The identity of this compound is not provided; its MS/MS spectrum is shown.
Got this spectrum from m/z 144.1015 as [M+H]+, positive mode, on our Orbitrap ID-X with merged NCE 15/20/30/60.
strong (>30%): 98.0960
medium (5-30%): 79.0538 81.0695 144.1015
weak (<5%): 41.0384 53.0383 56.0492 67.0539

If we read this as [M+H]+, the neutral should be 144.1015 - 1.0073 = 143.0942 Da.
Searching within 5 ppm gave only C7H13NO2 (-2.8 ppm, RDBE 2), so the assignment is unambiguous.
Explained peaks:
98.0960 C6H12N+, loss of formic acid (or H2O + CO) (CH2O2)
81.0695 C6H9+, loss of CH5NO2
79.0538 C6H7+, loss of CH7NO2
56.0492 C3H6N+, loss of C4H8O2
53.0383 C4H5+, loss of C3H9NO2
Here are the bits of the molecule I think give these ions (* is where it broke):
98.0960 *C(N)C1CCCC1
81.0695 *C(*)C1CCCC1
79.0538 *C(*)C1CCCC1
53.0383 *CCCC*
This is Cyclopentylglycine (C7H13NO2): O=C(O)C(N)C1CCCC1
What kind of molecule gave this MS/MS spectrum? Carboxylic acids and derivatives
